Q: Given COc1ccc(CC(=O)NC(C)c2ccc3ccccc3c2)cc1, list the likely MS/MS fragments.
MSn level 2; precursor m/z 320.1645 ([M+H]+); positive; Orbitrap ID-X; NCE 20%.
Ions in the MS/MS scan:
• 121.065:7 C8H9O+
• 155.085:100 C12H11+
• 166.086:37 C9H12NO2+
